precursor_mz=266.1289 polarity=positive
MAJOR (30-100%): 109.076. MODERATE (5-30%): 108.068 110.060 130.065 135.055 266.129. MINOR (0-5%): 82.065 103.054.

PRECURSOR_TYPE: [M+H]+. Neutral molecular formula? C16H15N3O. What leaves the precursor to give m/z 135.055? C9H9N. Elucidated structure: c1ccc(C#N)cc1C(C)C(=O)Nc1cnccc1C. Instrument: Orbitrap ID-X. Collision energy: 45% (normalized).
